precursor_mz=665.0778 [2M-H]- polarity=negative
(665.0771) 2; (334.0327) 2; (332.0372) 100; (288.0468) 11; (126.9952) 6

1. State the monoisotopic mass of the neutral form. 333.0438
2. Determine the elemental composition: C13H16ClNO5S
3. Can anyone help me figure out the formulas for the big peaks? 332.0372 C13H15ClNO5S-, 288.0468 C12H15ClNO3S-, 126.9952 C6H4ClO-
4. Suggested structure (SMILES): c1(Cl)cc(S(=O)(=O)N2CC(O)CCC2C)ccc1C(=O)O
5. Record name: rac-2-chloro-4-{[(2R,5R)-5-hydroxy-2-methylpiperidin-1-yl]sulfonyl}benzoic acid
6. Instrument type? Bruker timsTOF Pro 2
7. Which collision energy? 20 eV
8. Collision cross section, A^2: 246.5
